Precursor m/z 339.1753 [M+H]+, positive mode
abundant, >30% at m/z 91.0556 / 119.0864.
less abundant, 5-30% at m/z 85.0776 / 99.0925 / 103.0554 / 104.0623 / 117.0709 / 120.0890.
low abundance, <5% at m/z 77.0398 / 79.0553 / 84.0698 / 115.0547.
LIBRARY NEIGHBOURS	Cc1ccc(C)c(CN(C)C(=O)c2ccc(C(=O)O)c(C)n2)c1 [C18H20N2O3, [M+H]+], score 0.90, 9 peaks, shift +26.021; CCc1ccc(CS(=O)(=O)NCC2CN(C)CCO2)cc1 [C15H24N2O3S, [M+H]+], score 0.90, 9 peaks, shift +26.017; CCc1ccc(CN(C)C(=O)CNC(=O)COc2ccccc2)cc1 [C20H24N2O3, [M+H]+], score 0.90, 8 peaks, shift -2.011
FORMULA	C17H26N2O3S
PRECURSOR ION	C17H27N2O3S+
DIAGNOSTIC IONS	91.0556 = benzyl/tropylium; 77.0398 = phenyl
SMILES	Cc1ccc(C)c(CC(=O)N2CCN(CCS(C)(=O)=O)CC2)c1
NAME	2-(2,5-dimethylphenyl)-1-[4-(2-methanesulfonylethyl)piperazin-1-yl]ethan-1-one
INSTRUMENT	Bruker timsTOF Pro 2
COLLISION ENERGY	60 eV
CCS	181.4
